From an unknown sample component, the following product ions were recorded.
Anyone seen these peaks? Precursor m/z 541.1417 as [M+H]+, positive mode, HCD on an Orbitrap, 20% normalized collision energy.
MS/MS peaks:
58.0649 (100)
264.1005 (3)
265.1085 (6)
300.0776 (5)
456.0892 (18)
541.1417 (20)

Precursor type [M+H]+; M(neutral) = 541.1417 - 1.0073 = 540.1344 Da.
325 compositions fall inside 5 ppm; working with C25H25ClN6O4S (-0.4 ppm; RDBE 16).
Fragment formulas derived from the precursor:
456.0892 C21H19ClN5O3S+, loss of C4H7NO
265.1085 C15H13N4O+, loss of C10H13ClN2O3S
58.0649 C3H8N+, loss of C22H18ClN5O4S
Conclusion: Pilaralisib, C25H25ClN6O4S, COc1ccc(Cl)c(Nc2nc3ccccc3nc2NS(=O)(=O)c2cccc(NC(=O)C(C)(C)N)c2)c1.
